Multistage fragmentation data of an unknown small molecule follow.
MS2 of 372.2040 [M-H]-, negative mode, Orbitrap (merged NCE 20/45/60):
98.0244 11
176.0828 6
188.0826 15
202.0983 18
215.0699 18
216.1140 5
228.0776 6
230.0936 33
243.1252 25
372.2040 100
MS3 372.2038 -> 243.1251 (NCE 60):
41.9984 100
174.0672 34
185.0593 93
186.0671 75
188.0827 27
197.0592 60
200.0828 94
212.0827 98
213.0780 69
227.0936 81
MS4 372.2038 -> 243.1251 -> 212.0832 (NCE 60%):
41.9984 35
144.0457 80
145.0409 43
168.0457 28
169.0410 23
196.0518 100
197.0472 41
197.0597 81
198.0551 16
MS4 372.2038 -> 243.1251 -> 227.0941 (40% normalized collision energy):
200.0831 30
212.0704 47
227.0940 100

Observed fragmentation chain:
C19H26N5O3- -(C6H11NO2)-> C13H15N4O- -(CH5N)-> C12H10N3O-
C19H26N5O3- -(C6H11NO2)-> C13H15N4O- -(CH4)-> C12H11N4O-
What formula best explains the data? C19H27N5O3. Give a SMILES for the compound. Cc1nn(C)c2[nH]c(=O)c(CCC(=O)NCC(=O)N3CCCCC3)c(C)c12.
